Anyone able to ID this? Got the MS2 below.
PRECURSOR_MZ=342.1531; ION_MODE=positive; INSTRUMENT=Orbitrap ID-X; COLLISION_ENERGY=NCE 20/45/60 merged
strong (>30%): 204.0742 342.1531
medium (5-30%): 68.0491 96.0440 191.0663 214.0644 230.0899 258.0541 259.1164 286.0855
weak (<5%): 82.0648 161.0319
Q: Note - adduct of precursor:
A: [M+H]+
Q: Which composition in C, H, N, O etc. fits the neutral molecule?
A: C15H18F3N5O
Q: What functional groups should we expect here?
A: tertiary amine, piperazine, pyrimidine, trifluoromethyl
Q: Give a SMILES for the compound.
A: Cc1cc(CN2CCN(c3cc(C(F)(F)F)nc(C)n3)CC2)on1
Q: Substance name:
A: 2-methyl-4-{4-[(3-methyl-1,2-oxazol-5-yl)methyl]piperazin-1-yl}-6-(trifluoromethyl)pyrimidine
